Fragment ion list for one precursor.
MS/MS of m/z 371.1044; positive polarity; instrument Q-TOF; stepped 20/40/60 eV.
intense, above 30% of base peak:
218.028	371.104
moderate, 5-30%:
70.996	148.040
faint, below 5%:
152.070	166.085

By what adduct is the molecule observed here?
[M+H]+
Deduce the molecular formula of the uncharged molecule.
C17H17F3N2O2S
Inferred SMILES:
O=C(O)c1ccc(-c2nc(CN3CCC(C(F)(F)F)CC3)cs2)cc1
